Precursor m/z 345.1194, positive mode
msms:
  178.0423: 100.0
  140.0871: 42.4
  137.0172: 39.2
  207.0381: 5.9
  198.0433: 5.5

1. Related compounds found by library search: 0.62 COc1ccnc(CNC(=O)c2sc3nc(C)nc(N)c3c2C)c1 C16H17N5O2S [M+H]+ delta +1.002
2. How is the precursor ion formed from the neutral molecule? [M+H]+
3. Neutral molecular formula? C17H17FN4OS
4. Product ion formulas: 178.0423 C8H8N3S+, 140.0871 C8H11FN+, 137.0172 C6H5N2S+
5. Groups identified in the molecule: amide; nitrile; thioether; benzene ring; aryl fluoride
6. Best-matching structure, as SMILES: Cc1nnc(SCC(=O)N(C)Cc2ccccc2F)c(C#N)c1C
7. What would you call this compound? 2-[(4-cyano-5,6-dimethylpyridazin-3-yl)sulfanyl]-N-[(2-fluorophenyl)methyl]-N-methylacetamide
8. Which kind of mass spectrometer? Bruker timsTOF Pro 2
9. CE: 40 eV
10. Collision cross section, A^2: 266.7
